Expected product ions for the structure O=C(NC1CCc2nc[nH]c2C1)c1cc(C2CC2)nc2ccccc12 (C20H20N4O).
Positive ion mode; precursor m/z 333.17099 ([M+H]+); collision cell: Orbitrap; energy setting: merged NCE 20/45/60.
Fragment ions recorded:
INTENSE	94.06508 [C6H8N+],121.07600 [C7H9N2+],213.10246 [C13H13N2O+],333.17100 [C20H21N4O+]
MODERATE	67.05416,95.04910,104.04942 [C7H6N+],167.07313 [C12H9N+],168.08093 [C12H10N+],169.08880 [C12H11N+],170.09657 [C12H12N+],196.07575 [C13H10NO+]
FAINT	119.06035 [C7H7N2+],128.04944 [C9H6N+],185.10747 [C12H13N2+],211.12327 [C14H15N2+]
